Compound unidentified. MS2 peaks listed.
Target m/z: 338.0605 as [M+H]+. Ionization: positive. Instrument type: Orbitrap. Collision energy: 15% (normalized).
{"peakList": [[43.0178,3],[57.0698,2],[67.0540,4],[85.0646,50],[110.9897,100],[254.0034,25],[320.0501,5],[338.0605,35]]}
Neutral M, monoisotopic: 337.0539
Identify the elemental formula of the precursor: C16H17ClNO3S+
Major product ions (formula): 320.0501 C16H15ClNO2S+; 254.0034 C11H9ClNO2S+; 110.9897 C5H3OS+; 85.0646 C5H9O+; 67.0540 C5H7+
m/z 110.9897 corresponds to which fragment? C5H3OS+
Marker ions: 57.0698 = butyl cation
State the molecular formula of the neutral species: C16H16ClNO3S
Structural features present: amide; benzene ring; thiophene; aryl chloride
Connectivity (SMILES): O=C(Nc1cc(Cl)ccc1OCC1CCCO1)c1cccs1
